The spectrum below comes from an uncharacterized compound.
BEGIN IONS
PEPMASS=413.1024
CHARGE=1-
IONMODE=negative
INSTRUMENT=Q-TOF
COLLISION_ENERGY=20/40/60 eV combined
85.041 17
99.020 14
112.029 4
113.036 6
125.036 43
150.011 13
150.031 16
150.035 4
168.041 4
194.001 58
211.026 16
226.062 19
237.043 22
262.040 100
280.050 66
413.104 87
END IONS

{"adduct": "[M-H]-", "formula": "C20H19ClN4O4", "smiles": "c1ccc(C(=O)NCC(=O)NC(C)c2nc(-c3ccccc3OC)no2)c(Cl)c1"}
